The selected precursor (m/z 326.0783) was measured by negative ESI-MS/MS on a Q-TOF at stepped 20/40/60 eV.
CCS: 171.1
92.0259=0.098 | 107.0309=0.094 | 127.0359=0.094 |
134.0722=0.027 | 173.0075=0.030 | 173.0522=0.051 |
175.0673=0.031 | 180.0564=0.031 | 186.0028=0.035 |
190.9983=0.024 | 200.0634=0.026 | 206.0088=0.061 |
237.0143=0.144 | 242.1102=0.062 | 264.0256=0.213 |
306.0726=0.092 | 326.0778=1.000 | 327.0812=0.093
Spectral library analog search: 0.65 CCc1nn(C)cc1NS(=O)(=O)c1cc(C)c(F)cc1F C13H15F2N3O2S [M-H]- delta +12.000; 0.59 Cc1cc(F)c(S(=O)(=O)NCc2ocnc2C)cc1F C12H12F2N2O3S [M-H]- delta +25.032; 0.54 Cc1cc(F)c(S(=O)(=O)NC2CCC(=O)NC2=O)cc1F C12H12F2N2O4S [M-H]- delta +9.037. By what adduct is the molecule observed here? [M-H]-. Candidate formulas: C14H15F2N3O2S (+0.8 ppm), C9H18F4NO5P (-0.9 ppm), C11H13F4N3O4 (+4.2 ppm), C13H23Cl2NO2S (+8.9 ppm), C19H15ClFNO (+9.0 ppm); 69 CHNOPSFCl formulas within 10 ppm. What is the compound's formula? C14H15F2N3O2S. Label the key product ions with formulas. 264.0256 C11H7FN3O2S-; 127.0359 C7H5F2-; 92.0259 C4H2N3-. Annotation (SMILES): Cc1cc(S(=O)(=O)NC2CC(C)n3ccnc32)c(F)cc1F.
